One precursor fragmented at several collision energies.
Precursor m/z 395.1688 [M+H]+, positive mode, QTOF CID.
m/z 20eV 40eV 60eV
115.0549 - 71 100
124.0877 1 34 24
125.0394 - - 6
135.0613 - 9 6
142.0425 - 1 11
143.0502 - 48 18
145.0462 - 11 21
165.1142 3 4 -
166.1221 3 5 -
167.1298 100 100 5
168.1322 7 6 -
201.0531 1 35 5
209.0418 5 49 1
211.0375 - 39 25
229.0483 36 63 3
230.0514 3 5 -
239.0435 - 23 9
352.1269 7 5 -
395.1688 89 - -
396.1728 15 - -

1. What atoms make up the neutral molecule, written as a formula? C19H21F3N4O2
2. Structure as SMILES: C1(C(=O)N2CCN(c3cnn(C)c3)CC2)CC1c1ccc(OC(F)(F)F)cc1
